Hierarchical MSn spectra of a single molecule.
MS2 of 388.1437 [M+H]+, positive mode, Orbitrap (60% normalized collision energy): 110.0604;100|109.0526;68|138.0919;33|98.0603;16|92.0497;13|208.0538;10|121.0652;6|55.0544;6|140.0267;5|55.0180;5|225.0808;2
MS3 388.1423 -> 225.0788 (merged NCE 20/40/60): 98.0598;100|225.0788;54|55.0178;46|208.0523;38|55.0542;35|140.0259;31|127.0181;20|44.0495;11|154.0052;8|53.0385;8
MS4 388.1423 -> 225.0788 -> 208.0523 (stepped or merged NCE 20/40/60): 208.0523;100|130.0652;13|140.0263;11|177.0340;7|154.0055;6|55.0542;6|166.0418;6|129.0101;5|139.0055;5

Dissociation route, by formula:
C20H23ClN3O3+ -(C9H9NO2)-> C11H14ClN2O+ -(H3N)-> C11H11ClNO+
Q: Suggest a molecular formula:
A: C20H22ClN3O3
Q: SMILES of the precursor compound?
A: CCOc1ccccc1NC(=O)NCC1CC(=O)N(c2ccc(Cl)cc2)C1
